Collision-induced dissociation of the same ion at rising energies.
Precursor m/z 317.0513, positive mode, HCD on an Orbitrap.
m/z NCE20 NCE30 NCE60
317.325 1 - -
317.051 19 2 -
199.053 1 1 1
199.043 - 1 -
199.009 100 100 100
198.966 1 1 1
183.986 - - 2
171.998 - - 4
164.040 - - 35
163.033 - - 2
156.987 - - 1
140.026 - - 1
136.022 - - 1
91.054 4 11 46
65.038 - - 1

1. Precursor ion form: [M+H]+
2. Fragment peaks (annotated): 199.009 C8H8ClN2S+; 164.040 C8H8N2S+; 91.054 C7H7+
3. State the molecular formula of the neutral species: C16H13ClN2OS
4. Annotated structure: Cc1cc2sc(NC(=O)Cc3ccccc3)nc2cc1Cl
